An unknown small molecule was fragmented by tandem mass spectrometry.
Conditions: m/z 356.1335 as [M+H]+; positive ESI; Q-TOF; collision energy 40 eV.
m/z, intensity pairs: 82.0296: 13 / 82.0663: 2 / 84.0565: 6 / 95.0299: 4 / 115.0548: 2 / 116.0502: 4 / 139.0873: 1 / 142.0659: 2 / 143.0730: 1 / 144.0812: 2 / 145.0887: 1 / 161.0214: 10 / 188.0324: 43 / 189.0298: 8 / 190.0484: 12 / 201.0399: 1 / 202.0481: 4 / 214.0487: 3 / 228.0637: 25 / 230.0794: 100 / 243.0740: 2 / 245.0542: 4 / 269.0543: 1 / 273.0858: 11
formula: C15H16F3N5O2
smiles: c1(N2CCC(NC(=O)c3cnnn3C)C2)cccc(OC(F)(F)F)c1
